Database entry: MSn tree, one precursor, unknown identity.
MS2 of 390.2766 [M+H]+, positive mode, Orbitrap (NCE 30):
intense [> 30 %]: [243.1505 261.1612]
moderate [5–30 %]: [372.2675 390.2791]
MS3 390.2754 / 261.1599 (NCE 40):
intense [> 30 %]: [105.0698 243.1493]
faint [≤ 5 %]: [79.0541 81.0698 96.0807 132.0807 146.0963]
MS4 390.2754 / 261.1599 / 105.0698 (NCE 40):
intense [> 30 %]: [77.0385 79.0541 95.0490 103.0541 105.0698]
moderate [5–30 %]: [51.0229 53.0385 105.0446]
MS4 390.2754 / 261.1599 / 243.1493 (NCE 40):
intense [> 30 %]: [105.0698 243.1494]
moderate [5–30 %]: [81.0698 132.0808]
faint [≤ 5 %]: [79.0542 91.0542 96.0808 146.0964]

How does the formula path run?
C22H36N3O3+, minus C7H15NO gives C15H21N2O2+, minus C7H12N2O2 gives C8H9+
C22H36N3O3+, minus C7H15NO gives C15H21N2O2+, minus H2O gives C15H19N2O+
FORMULA: C22H35N3O3
SMILES: CC1CC(CNC(=O)NCC2CCN(CC(O)c3ccccc3)CC2)CCO1
